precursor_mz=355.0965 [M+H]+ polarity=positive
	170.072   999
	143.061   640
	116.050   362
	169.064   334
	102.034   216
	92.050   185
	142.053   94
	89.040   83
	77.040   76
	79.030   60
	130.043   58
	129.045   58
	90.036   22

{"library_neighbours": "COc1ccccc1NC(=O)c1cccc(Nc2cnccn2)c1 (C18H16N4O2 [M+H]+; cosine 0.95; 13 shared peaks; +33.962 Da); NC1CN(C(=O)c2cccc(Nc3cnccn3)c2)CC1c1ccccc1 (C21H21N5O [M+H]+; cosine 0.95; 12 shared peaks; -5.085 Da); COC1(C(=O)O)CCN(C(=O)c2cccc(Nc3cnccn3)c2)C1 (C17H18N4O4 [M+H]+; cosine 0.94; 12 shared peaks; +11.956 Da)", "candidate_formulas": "C14H16FN4O4P (-0.3 ppm), C18H15ClN4O2 (+2.5 ppm), C17H23O2PS2 (+4.3 ppm), C13H16Cl2N8 (+4.9 ppm), C10H22Cl2F2N4OS (+9.3 ppm); 125 CHNOPSFCl formulas within 10 ppm", "formula": "C18H15ClN4O2", "groups": "amide, methoxy, aniline nitrogen, benzene ring, aryl chloride", "name": "N-(4-chloro-2-methoxyphenyl)-3-[(pyrazin-2-yl)amino]benzamide", "smiles": "COc1cc(Cl)ccc1NC(=O)c1cccc(Nc2cnccn2)c1", "instrument": "Bruker timsTOF Pro 2", "collision_energy": "60 eV", "ccs": "192.7"}
